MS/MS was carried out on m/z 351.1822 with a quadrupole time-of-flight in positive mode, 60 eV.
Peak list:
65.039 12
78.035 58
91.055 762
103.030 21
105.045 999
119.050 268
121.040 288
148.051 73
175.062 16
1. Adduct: [M+H]+
2. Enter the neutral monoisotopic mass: 350.1743
3. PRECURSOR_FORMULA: C20H23N4O2+
4. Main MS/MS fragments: 148.051 C7H6N3O+, 119.050 C8H7O+, 91.055 C7H7+
5. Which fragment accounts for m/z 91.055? C7H7+
6. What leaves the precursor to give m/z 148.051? C13H17NO
7. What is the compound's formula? C20H22N4O2
8. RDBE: 12
9. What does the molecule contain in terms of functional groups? amide; benzene ring; pyridine
10. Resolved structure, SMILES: Cc1ccccc1C(=O)NC(CC(C)C)c1nc(-c2ccncc2)no1
